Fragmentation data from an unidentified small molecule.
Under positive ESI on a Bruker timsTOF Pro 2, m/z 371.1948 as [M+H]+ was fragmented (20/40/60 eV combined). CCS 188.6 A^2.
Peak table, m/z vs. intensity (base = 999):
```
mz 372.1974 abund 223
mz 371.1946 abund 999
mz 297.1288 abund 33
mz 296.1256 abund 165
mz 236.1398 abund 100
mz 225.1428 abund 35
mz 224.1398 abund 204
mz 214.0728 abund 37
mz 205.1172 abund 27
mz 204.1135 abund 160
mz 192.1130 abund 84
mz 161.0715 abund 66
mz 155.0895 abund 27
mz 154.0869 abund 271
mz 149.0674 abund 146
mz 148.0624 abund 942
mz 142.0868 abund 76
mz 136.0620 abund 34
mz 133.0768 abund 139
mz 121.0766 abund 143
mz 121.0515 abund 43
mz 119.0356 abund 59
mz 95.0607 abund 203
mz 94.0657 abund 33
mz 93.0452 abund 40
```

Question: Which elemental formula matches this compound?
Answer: C17H22N8O2
Question: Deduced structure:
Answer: COCCN1C(=O)CC(CNc2ncnc3[nH]ncc23)C1c1cnn(C)c1
